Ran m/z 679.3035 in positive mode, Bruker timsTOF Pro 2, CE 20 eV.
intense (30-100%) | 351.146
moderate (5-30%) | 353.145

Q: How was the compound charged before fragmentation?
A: [2M+Na]+
Q: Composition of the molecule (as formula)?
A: C14H24N4O3S
Q: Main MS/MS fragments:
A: 351.146 C14H24N4NaO3S+
